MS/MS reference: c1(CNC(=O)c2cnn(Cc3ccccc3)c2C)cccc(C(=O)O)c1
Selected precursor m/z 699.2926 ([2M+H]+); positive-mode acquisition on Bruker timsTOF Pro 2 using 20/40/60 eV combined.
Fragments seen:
Intense (> 30 %)	350.1502 [C20H20N3O3+]
Moderate (5–30 %)	91.0546 [C7H7+],173.1078 [C11H13N2+],332.1404 [C20H18N3O2+]
Faint (≤ 5 %)	242.1182
